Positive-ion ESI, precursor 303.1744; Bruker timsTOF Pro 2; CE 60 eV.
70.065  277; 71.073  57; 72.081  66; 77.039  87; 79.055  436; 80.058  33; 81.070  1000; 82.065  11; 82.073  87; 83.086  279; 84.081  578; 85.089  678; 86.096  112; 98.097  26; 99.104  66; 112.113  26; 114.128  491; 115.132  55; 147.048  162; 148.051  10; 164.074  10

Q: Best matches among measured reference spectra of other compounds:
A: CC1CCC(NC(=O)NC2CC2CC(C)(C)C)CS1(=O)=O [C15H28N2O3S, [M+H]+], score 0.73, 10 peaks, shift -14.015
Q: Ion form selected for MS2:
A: [M+H]+
Q: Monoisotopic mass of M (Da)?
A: 302.1664
Q: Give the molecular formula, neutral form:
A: C14H26N2O3S
Q: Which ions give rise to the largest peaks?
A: 114.128 C7H16N+, 85.089 C5H11N+, 84.081 C5H10N+, 81.070 C6H9+, 79.055 C6H7+
Q: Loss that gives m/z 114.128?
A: C7H11NO3S
Q: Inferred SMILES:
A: O=C(NCC1CCS(=O)(=O)CC1)N(C)C(C)C1(C)CC1
Q: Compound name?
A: 1-[(1,1-dioxo-1lambda6-thian-4-yl)methyl]-3-methyl-3-[1-(1-methylcyclopropyl)ethyl]urea
